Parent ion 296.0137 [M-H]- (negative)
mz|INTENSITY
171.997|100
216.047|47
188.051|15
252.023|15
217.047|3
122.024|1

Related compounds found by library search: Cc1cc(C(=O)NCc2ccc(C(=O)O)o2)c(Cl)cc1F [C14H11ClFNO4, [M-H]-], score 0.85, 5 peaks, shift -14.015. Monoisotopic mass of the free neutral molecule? 297.0204. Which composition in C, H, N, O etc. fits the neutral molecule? C13H9ClFNO4. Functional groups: carboxylic acid; amide; benzene ring; furan; aryl fluoride; aryl chloride. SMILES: O=C(O)c1ccc(CNC(=O)c2cccc(F)c2Cl)o1. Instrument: Bruker timsTOF Pro 2. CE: 20 eV. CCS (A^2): 165.5.
